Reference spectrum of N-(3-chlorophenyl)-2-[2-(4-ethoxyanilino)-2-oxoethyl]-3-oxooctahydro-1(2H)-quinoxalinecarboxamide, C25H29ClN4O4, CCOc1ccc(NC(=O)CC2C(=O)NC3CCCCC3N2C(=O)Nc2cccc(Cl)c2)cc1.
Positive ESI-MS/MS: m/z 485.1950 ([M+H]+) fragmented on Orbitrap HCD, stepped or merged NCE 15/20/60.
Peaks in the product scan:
81.070 2
98.096 2
125.107 5
153.102 100
195.113 52
332.197 62
